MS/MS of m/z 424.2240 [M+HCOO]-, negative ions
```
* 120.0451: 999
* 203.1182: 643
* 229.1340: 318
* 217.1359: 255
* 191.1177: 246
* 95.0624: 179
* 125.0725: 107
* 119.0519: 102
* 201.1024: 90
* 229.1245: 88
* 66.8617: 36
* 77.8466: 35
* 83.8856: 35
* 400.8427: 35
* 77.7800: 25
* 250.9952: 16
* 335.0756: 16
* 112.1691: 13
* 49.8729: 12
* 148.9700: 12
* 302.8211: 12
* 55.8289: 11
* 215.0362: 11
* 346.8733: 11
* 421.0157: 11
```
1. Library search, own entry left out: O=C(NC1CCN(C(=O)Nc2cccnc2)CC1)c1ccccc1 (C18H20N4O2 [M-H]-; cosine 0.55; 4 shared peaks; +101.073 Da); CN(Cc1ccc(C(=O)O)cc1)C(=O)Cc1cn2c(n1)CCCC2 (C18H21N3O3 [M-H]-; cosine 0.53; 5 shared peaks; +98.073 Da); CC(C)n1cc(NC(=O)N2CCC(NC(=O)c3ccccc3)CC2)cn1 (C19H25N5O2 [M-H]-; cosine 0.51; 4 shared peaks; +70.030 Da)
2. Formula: C23H29N3O2
3. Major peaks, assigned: 229.1340 C14H17N2O-; 217.1359 C13H17N2O-; 203.1182 C12H15N2O-; 191.1177 C11H15N2O-; 125.0725 C6H9N2O-; 120.0451 C7H6NO-; 119.0519 C8H7O-; 95.0624 C5H7N2-
4. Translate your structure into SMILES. C1CN(C(C)C(=O)NC(C)c2ccccc2)CCC1NC(=O)c1ccccc1
5. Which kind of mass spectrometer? Bruker timsTOF Pro 2
6. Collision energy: 60 eV
7. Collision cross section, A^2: 206.9
